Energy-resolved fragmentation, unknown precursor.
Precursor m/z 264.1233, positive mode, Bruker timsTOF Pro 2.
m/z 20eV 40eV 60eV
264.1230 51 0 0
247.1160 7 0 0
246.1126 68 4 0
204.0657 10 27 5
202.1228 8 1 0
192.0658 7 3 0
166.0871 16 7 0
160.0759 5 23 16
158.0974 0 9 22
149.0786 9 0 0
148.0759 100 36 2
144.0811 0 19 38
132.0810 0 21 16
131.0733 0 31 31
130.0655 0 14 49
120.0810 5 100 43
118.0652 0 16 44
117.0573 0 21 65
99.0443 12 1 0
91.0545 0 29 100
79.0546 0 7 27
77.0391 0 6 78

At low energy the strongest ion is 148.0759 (C9H10NO+), but at high energy 91.0545 (C7H7+) outgrows it.
Identify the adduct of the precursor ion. [M+H]+. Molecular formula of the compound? C14H17NO4. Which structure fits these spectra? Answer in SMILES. Cc1c(C(=O)O)cccc1N(C)C(=O)C1CCOC1.
